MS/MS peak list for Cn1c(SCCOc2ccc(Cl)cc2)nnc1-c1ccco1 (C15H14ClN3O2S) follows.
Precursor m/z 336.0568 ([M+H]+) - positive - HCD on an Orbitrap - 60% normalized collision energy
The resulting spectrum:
181.0305 1.000 (C7H7N3OS+) | 108.0440 0.973 | 182.0383 0.869 (C7H8N3OS+) | 91.0539 0.667 (C7H7+) | 94.0284 0.261 | 127.0306 0.201 (C7H8Cl+) | 120.0566 0.147 | 139.0056 0.114 | 109.0645 0.109 (C7H9O+) | 119.0601 0.088 | 96.0678 0.070 | 129.0099 0.066 (C6H6ClO+)
